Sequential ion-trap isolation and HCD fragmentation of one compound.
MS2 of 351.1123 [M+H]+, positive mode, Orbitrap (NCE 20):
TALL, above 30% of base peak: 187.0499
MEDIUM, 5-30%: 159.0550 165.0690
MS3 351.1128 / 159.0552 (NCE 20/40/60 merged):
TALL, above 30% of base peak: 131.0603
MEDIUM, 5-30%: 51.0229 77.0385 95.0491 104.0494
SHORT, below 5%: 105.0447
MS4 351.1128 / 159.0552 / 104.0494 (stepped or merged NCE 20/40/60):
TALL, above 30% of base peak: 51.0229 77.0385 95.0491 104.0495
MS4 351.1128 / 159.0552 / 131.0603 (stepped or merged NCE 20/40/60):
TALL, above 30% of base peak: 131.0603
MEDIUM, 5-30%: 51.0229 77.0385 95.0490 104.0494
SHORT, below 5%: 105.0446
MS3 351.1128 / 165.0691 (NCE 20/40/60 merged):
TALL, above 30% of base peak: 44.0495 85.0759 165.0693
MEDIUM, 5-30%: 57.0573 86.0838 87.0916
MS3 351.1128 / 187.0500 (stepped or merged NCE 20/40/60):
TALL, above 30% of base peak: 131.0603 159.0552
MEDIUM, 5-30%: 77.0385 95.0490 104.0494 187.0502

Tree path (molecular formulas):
C15H19N4O4S+, minus C6H12N2O3S gives C9H7N2O+, minus C2HNO gives C7H6N+
C15H19N4O4S+, minus C6H12N2O3S gives C9H7N2O+, minus CO gives C8H7N2+
C15H19N4O4S+, minus C10H6N2O2 gives C5H13N2O2S+
C15H19N4O4S+, minus C5H12N2O2S gives C10H7N2O2+
1. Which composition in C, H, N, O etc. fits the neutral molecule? C15H18N4O4S
2. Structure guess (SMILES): CS(=O)(=O)N1CCN(C(=O)Cn2c(=O)cnc3ccccc32)CC1
